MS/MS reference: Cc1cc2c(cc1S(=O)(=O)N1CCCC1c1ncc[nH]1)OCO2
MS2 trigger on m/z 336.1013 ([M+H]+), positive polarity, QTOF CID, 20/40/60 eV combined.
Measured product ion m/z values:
S [over 30%]: m/z 336.1030 [C15H18N3O4S+] / 135.0449 [C8H7O2+]
M [5 to 30%]: m/z 151.0398 / 199.0068 [C8H7O4S+] / 77.0396 [C6H5+] / 268.0645 [C12H14NO4S+] / 121.0768 [C7H9N2+]
W [up to 5%]: m/z 107.0606 [C6H7N2+] / 108.0687 [C6H8N2+] / 105.0345 [C7H5O+] / 267.0439 / 200.0494 / 79.0549 [C6H7+] / 106.0534 [C6H6N2+]
